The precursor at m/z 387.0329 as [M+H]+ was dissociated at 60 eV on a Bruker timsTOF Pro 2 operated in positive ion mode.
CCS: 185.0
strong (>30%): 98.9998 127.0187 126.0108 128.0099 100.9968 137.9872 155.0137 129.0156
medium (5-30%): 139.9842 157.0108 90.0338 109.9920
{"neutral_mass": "386.0259", "candidate_formulas": "C16H16Cl2N2O3S (-0.6 ppm), C12H11F4N2O6P (-9.0 ppm), C17H6ClF3N6 (-9.9 ppm); 226 CHNOPSFCl formulas within 10 ppm", "formula": "C16H16Cl2N2O3S", "fragments": "126.0108 C6H5ClN+, 90.0338 C6H4N+", "smiles": "CC(C)NC(=O)c1ccc(Cl)c(S(=O)(=O)Nc2ccc(Cl)cc2)c1"}
